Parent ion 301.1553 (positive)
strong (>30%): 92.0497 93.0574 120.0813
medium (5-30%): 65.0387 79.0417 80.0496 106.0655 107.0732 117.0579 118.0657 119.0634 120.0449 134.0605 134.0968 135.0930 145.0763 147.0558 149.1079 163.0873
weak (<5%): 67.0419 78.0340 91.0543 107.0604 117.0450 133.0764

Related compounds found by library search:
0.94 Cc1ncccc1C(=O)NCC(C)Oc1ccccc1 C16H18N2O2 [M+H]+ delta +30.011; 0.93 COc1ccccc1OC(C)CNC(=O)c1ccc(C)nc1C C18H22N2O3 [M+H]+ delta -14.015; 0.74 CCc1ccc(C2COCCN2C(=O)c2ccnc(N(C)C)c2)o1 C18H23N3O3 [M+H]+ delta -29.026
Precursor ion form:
[M+H]+
Candidate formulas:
C8H22FN6O3P (+1.7 ppm), C17H20N2O3 (+2.1 ppm), C15H17FN6 (-6.2 ppm), C14H24N2O3S (-9.1 ppm); 33 CHNOPSFCl formulas within 10 ppm
Write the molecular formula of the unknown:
C17H20N2O3
Proposed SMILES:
O(c1ccccc1OC)C(C)CNC(=O)c1cccnc1C
Instrument:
Bruker timsTOF Pro 2
Energy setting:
60 eV
Collision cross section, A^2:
169.2
